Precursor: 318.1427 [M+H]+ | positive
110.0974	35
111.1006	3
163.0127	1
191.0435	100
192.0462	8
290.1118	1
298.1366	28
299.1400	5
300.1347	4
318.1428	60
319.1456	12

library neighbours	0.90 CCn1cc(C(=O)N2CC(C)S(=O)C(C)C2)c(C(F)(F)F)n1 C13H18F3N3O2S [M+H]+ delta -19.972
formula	C14H18F3N3O2
fragments	300.1347 C14H17F3N3O+; 298.1366 C14H18F2N3O2+; 191.0435 C7H6F3N2O+; 110.0974 C7H12N+
smiles	CCn1cc(C(=O)N2CCCC3OCCC32)c(C(F)(F)F)n1
name	4-[(3aR,7aR)-octahydrofuro[3,2-b]pyridine-4-carbonyl]-1-ethyl-3-(trifluoromethyl)-1H-pyrazole
instrument	Bruker timsTOF Pro 2
collision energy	20 eV
ccs	165.5
